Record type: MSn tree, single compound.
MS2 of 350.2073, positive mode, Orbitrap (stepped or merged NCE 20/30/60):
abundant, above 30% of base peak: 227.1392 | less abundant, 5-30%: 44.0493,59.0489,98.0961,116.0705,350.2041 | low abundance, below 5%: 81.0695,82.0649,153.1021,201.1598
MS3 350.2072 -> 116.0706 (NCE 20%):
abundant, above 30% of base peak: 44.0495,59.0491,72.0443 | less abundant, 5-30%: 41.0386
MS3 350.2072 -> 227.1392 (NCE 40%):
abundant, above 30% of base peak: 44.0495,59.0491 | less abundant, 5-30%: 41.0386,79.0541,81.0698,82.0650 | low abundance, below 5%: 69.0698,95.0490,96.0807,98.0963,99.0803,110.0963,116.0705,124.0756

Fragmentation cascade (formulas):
C18H28N3O4+ -(C13H18N2O2)-> C5H10NO2+
C18H28N3O4+ -(C7H9NO)-> C11H19N2O3+
1. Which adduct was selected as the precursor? [M+H]+
2. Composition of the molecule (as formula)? C18H27N3O4
3. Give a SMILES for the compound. CCOCC(=O)NCC1CCN(C(=O)Nc2ccccc2OC)CC1
